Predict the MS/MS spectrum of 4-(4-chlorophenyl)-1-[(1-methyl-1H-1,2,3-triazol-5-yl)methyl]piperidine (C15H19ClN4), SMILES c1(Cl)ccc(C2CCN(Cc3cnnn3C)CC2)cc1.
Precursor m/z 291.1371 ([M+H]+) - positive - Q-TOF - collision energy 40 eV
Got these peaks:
No., mass/charge, Rel. Int.
1, 70.0662, 43
2, 82.0666, 3
3, 84.0568, 4
4, 94.0657, 3
5, 96.0563, 18
6, 97.0765, 4
7, 102.0468, 4
8, 110.0843, 3
9, 115.0549, 6
10, 125.0159, 24
11, 128.0634, 4
12, 129.0705, 29
13, 130.0782, 54
14, 137.0160, 77
15, 165.0472, 46
16, 208.0896, 100
